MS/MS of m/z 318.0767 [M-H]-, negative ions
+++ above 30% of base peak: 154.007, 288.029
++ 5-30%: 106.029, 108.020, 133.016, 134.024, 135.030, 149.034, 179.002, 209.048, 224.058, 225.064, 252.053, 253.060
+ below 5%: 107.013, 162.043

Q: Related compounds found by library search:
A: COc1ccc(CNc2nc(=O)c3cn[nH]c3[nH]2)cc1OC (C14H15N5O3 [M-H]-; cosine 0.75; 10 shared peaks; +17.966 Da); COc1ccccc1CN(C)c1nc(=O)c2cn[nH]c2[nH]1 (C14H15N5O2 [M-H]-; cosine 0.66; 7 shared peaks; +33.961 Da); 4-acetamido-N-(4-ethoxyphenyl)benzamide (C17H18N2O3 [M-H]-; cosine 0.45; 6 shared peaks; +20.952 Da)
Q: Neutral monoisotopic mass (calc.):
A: 319.0836
Q: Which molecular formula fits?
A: C14H14ClN5O2
Q: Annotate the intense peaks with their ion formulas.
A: 288.029 C12H7ClN5O2-; 154.007 C7H5ClNO-; 133.016 C5HN4O-
Q: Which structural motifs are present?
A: benzene ring; pyrazole; pyrimidine; aryl chloride
Q: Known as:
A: 6-{[(3-chloro-4-ethoxyphenyl)methyl]amino}-1H,4H,7H-pyrazolo[3,4-d]pyrimidin-4-one
Q: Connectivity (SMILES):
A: CCOc1ccc(CNc2nc(=O)c3cn[nH]c3[nH]2)cc1Cl
Q: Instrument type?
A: Bruker timsTOF Pro 2
Q: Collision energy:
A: 40 eV
Q: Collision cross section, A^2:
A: 178.8
